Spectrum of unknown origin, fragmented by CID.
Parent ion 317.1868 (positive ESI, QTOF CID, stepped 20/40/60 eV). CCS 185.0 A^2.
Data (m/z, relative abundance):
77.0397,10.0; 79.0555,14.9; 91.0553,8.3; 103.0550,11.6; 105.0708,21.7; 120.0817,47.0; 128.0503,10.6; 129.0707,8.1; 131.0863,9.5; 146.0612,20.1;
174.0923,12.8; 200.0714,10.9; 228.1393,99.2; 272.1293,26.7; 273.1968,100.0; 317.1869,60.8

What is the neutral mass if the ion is [M+H]+? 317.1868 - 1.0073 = 316.1795 Da.
Candidate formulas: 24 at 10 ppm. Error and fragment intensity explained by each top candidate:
C9H26FN6O3P +2.3 ppm, 78%
C18H24N2O3 +2.6 ppm, 100%
C8H22F2N8O3 +3.9 ppm, 71%
C12H25N6O2P +5.9 ppm, 85%
C11H21FN8O2 +7.5 ppm, 87%
Scoring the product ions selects C18H24N2O3 (mass error +2.6 ppm, RDBE 8).
Key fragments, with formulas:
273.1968 C17H25N2O+, loss of carbon dioxide (CO2)
272.1293 C16H18NO3+, loss of dimethylamine or ethylamine (C2H7N)
228.1393 C15H18NO+, loss of C3H7NO2
120.0817 C8H10N+, loss of C10H15NO3
105.0708 C8H9+, loss of C10H16N2O3
Explained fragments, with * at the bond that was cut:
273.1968 *C1(C(=O)Nc2ccc(CCN(C)C)cc2)CC=CCC1
272.1293 *CCc1ccc(NC(=O)C2(C(=O)O)CC=CCC2)cc1
228.1393 *CCc1ccc(NC(=O)C2(*)CC=CCC2)cc1
120.0817 *CCc1ccc(N*)cc1
What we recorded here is 1-({4-[2-(dimethylamino)ethyl]phenyl}carbamoyl)cyclohex-3-ene-1-carboxylic acid, with formula C18H24N2O3 and SMILES CN(C)CCc1ccc(NC(=O)C2(C(=O)O)CC=CCC2)cc1.
